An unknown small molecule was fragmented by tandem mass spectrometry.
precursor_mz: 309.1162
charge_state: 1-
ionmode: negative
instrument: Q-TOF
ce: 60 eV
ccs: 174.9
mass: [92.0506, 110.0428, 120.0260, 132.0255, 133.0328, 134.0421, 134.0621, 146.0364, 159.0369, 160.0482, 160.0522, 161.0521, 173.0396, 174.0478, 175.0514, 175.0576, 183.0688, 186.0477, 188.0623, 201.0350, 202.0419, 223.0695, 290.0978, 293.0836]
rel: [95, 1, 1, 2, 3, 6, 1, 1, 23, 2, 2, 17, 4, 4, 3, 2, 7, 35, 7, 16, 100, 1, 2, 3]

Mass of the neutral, [M-H]- basis: 309.1162 + 1.0073 = 310.1235 Da
39 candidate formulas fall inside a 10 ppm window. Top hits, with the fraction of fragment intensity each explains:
C11H23ClN4O2S +1.5 ppm, 93%
C17H15FN4O +1.6 ppm, 98%
C9H22N6O2S2 -3.5 ppm, 92%
C15H20FN2O2P -3.8 ppm, 92%
C12H18N6O2S +7.4 ppm, 92%
Assigned: C17H15FN4O; ppm error +1.6; rings + double bonds 12.
Major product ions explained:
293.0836 C16H10FN4O-, loss of CH4
202.0419 C10H5FN3O-, loss of C7H9N
188.0623 C10H7FN3-, loss of C7H7NO
186.0477 C10H5FN3-, loss of C7H9NO
174.0478 C9H5FN3-, loss of C8H9NO
161.0521 C9H6FN2-, loss of C8H8N2O
159.0369 C9H4FN2-, loss of C8H10N2O
92.0506 C6H6N-, loss of C11H8FN3O
Bond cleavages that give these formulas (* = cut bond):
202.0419 *C(=O)Nc1c(-c2ccc(F)cc2)ncn1*
188.0623 *Nc1c(-c2ccc(F)cc2)ncn1C
174.0478 *Nc1c(-c2ccc(F)cc2)ncn1*
161.0521 *c1c(-c2ccc(F)cc2)ncn1*
All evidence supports C17H15FN4O with the connectivity Cc1ccc(C(=O)Nc2c(-c3ccc(F)cc3)ncn2C)cn1.
